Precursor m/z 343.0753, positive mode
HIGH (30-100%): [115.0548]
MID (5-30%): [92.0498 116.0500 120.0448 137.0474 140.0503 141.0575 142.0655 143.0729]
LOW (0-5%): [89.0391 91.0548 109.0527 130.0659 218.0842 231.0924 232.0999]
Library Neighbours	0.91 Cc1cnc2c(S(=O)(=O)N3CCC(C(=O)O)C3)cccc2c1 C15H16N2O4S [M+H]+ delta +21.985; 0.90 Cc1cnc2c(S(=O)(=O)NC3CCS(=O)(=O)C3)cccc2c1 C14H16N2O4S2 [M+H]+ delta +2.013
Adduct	[M+H]+
Neutral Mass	342.0674
Candidate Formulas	C10H19F4O4PS (+0.7 ppm), C17H14N2O4S (+1.7 ppm), C12H21Cl2N2O3P (+3.9 ppm); 107 CHNOPSFCl formulas within 10 ppm
Formula	C17H14N2O4S
Fragments	143.0729 C10H9N+, 142.0655 C10H8N+, 140.0503 C10H6N+, 137.0474 C7H7NO2+, 120.0448 C7H6NO+, 92.0498 C6H6N+, 89.0391 C7H5+
Name	3-(3-methylquinoline-8-sulfonamido)benzoic acid
Smiles	Cc1cnc2c(S(=O)(=O)Nc3cccc(C(=O)O)c3)cccc2c1
Instrument	Bruker timsTOF Pro 2
Collision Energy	60 eV
Ccs	167.9
